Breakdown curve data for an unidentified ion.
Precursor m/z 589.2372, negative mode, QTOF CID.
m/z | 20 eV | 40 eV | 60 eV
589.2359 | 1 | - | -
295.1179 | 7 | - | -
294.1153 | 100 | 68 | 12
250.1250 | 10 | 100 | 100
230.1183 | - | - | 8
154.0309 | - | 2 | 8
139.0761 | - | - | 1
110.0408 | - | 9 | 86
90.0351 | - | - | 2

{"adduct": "[2M-H]-", "formula": "C15H18FNO4", "smiles": "O=C(O)c1cc(NC(=O)C(O)C2CCCCC2)ccc1F"}
